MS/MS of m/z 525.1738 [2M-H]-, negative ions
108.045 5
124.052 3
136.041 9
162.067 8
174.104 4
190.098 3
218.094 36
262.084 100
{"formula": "C12H13N3O4", "precursor_ion": "C24H25N6O8-", "fragments": "262.084 C12H12N3O4-, 218.094 C11H12N3O2-, 174.104 C10H12N3-, 136.041 C7H6NO2-, 108.045 C6H6NO-", "smiles": "Cc1oc(CNC(=O)c2ccnn2C)cc1C(=O)O", "instrument": "Bruker timsTOF Pro 2", "collision_energy": "20/40/60 eV combined", "ccs": "222.0"}
